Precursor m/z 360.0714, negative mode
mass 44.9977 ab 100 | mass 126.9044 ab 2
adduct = [M+HCOO]-
neutral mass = 315.0729
formula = C17H14FNO2S
precursor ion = C18H15FNO4S-
rdbe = 11
instrument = Orbitrap ID-X
collision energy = NCE 60%
